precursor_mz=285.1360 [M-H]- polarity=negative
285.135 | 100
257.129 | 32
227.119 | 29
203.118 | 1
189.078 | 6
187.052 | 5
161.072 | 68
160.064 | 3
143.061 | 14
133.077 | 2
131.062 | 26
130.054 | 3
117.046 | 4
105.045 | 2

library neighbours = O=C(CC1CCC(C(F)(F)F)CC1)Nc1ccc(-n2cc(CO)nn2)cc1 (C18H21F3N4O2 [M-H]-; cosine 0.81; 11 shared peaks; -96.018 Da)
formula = C15H18N4O2
groups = amide, alcohol, benzene ring
smiles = CC1(C)CC1C(=O)Nc1ccc(-n2cc(CO)nn2)cc1
name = (1S)-N-{4-[4-(hydroxymethyl)-1H-1,2,3-triazol-1-yl]phenyl}-2,2-dimethylcyclopropane-1-carboxamide
instrument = Bruker timsTOF Pro 2
collision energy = 20 eV
ccs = 177.8
